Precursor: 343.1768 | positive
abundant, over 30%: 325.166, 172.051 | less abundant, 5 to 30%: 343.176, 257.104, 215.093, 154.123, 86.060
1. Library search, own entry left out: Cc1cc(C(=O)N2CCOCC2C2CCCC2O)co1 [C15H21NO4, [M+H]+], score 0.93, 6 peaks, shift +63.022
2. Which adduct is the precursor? [M+H]+
3. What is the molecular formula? C18H22N4O3
4. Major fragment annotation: 325.166 C18H21N4O2+, 215.093 C11H11N4O+, 172.051 C9H6N3O+
5. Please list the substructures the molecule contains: amide; alcohol; benzene ring; morpholine
6. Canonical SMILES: C1(C2COCCN2C(=O)c2ccc(-c3ncn[nH]3)cc2)CCCC1O
7. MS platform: Bruker timsTOF Pro 2
8. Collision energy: 20 eV
9. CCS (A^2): 183.0
